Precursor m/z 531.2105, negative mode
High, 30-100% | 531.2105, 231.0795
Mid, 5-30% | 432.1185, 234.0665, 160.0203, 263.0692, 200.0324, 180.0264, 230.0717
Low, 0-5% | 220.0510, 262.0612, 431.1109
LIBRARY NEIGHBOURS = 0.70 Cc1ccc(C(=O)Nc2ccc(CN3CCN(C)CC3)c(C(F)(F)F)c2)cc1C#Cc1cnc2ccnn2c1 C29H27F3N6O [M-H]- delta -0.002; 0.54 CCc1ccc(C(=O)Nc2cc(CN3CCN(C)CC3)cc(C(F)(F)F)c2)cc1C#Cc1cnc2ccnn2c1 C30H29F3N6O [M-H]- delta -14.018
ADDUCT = [M-H]-
FORMULA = C29H27F3N6O
CLASS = Benzenoids > Benzene and substituted derivatives > Anilides
GROUPS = amide; tertiary amine; benzene ring; piperazine; imidazole; trifluoromethyl; alkyne
SMILES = c1(CN2CCN(C)CC2)ccc(NC(=O)c2ccc(C)c(C#Cc3cnc4cccnn34)c2)cc1C(F)(F)F
NAME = Ponatinib
INSTRUMENT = Orbitrap ID-X, MSn scans merged into one pseudo-MS2
COLLISION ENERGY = merged NCE 20/40/45/60
